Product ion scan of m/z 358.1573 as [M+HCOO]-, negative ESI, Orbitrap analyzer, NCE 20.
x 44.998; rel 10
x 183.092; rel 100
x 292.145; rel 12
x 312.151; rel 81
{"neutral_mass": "313.1590", "candidate_formulas": "C18H20FN3O (+0.2 ppm), C20H24ClN (-2.0 ppm), C9H23N5O7 (-2.1 ppm), C21H19N3 (+3.8 ppm); 13 CHNOPSFCl formulas within 5 ppm", "formula": "C18H20FN3O", "smiles": "Cc1cc(NC(=O)NC2CC(C)(F)C2)ccc1-c1ccncc1"}
